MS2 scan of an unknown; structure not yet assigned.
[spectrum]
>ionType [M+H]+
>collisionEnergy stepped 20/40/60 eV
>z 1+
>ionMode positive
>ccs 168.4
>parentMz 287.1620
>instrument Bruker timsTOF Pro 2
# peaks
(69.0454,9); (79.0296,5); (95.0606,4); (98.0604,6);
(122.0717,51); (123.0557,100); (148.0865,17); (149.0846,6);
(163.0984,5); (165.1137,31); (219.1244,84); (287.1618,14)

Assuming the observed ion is [M+H]+, M is 287.1620 - 1.0073 = 286.1547 Da.
Of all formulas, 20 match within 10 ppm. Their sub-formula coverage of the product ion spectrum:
C14H18N6O +1.8 ppm, 100%
C11H19FN6O2 -2.2 ppm, 73%
C12H23N4O2P -4.0 ppm, 73%
C13H22N2O5 +6.5 ppm, 100%
NOTE: C14H18N6O and C13H22N2O5 tie on coverage -> reporting C14H18N6O (+1.8 ppm, RDBE 9)
Main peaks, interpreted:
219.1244 C11H15N4O+, loss of C3H4N2
165.1137 C8H13N4+, loss of C6H6N2O
163.0984 C8H11N4+, loss of C6H8N2O
148.0865 C8H10N3+, loss of C6H9N3O
123.0557 C6H7N2O+, loss of C8H12N4
122.0717 C6H8N3+, loss of C8H11N3O
98.0604 C5H8NO+, loss of C9H11N5
79.0296 C4H3N2+, loss of C10H16N4O
69.0454 C3H5N2+, loss of C11H14N4O
Substructure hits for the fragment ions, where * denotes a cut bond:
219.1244 *CCC(=O)N1CCN(c2ncccn2)CC1
165.1137 *N1CCN(c2ncccn2)CC1
163.0984 *N1CCN(c2ncccn2)CC1
148.0865 *CCN(CC*)c1ncccn1
Everything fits 3-(1H-pyrazol-1-yl)-1-[4-(pyrimidin-2-yl)piperazin-1-yl]propan-1-one, C14H18N6O, SMILES O=C(CCn1cccn1)N1CCN(c2ncccn2)CC1.
